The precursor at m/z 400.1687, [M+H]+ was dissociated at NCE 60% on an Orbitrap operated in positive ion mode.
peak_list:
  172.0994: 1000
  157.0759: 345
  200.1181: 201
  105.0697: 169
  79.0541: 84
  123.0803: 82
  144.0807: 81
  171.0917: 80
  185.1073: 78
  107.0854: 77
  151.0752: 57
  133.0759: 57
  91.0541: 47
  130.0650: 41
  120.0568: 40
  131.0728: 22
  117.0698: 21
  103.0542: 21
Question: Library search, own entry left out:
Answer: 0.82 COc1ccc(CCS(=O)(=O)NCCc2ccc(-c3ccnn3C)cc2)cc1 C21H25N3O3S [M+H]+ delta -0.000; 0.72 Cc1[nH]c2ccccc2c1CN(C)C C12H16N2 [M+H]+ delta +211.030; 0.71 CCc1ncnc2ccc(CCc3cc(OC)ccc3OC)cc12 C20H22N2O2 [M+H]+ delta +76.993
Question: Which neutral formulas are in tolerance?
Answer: C21H25N3O3S (-0.6 ppm), C17H28ClF2NO5 (-2.5 ppm), C14H27F5NO4P (+4.1 ppm), C11H26N7O7P (-4.3 ppm), C18H32ClF2NS2 (-4.6 ppm); 56 CHNOPSFCl formulas within 5 ppm
Question: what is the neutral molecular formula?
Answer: C21H25N3O3S
Question: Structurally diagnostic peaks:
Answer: 91.0541 = benzyl/tropylium
Question: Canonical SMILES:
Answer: COc1cc(C)c(C)cc1S(=O)(=O)NCCc1ccc(-c2ccnn2C)cc1
